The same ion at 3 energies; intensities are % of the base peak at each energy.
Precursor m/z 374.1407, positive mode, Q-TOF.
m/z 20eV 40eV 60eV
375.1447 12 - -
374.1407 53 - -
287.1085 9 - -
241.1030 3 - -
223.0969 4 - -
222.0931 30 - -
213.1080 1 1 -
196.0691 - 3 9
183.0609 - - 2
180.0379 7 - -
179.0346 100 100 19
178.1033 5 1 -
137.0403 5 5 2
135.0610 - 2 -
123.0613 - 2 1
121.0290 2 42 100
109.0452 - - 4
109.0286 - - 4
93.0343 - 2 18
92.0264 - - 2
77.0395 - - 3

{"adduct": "[M+H]+", "fragments": "222.0931 C12H13FNO2+", "formula": "C20H20FNO5", "smiles": "Cc1cc(C2CN(C(=O)c3ccc(OCC(=O)O)cc3)CCO2)ccc1F"}
